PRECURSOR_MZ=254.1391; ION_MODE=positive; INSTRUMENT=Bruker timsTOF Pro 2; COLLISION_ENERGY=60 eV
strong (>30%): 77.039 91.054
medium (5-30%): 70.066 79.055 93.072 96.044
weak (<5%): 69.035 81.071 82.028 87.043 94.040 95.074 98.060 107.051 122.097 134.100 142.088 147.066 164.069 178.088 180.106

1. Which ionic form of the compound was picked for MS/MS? [M+H]+
2. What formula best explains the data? C13H19NO4
3. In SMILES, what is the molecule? O=C(O)C1CCN(C(=O)C23CCCC2OCC3)C1
